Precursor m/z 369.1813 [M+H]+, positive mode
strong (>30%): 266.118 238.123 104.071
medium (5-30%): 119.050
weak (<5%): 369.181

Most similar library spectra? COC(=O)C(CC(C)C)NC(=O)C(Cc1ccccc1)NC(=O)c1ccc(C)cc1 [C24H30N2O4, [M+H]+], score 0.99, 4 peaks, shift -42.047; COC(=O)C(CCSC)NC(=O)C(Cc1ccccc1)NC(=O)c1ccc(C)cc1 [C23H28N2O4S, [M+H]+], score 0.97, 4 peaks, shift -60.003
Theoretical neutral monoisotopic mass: 368.1736
Neutral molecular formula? C21H24N2O4
What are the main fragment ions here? 266.118 C17H16NO2+; 238.123 C16H16NO+; 119.050 C8H7O+; 104.071 C4H10NO2+
What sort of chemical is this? Hybrid peptides
Which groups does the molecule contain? ester; amide; methoxy; benzene ring
Predicted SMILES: COC(=O)CCNC(=O)C(Cc1ccccc1)NC(=O)c1ccc(C)cc1
Instrument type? Orbitrap ID-X
Energy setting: 15% (normalized)
